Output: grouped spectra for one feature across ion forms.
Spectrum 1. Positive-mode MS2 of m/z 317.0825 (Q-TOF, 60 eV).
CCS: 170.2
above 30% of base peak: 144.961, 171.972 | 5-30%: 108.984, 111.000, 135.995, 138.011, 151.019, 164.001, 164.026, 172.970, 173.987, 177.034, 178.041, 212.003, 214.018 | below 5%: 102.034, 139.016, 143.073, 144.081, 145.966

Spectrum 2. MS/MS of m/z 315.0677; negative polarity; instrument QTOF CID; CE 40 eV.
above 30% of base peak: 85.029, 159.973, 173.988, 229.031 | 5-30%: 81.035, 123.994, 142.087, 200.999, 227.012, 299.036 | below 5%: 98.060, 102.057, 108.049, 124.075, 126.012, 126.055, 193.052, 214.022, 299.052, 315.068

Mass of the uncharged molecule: 316.0752 from 317.0825 as [M+H]+; 316.0750 from 315.0677 as [M-H]-.
MolecularFormula:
C14H18Cl2N2O2
Main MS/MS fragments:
from the [M+H]+ precursor, 212.003 C10H8Cl2N+, 173.987 C7H6Cl2N+, 171.972 C7H4Cl2N+, 164.026 C9H7ClN+, 144.961 C6H3Cl2+
Deduced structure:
CC(C)(O)C(=O)NC1CCN(c2ccc(Cl)cc2Cl)C1
